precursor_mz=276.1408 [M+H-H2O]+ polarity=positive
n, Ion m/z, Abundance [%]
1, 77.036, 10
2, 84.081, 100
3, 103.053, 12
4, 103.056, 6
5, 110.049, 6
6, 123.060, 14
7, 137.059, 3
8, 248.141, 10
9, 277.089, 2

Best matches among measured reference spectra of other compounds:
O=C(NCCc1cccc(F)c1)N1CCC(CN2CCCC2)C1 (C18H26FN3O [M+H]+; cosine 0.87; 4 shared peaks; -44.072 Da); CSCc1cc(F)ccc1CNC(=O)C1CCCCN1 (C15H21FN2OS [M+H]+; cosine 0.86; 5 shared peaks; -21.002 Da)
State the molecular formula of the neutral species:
C16H20FNO3
What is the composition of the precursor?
C16H19FNO2+
RDB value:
7
Which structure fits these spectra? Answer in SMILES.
CC(CC(=O)N1CCCCC1C(=O)O)c1ccccc1F
Instrument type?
Bruker timsTOF Pro 2
Collision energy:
20/40/60 eV combined
Collision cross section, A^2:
155.1
